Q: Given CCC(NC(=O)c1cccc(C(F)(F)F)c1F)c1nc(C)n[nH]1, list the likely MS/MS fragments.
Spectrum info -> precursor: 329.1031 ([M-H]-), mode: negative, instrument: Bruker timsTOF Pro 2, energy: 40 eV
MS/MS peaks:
122.0725 100
143.0107 18
143.0150 3
160.0384 25
163.0175 40
240.0451 13
268.0722 4
291.0862 11
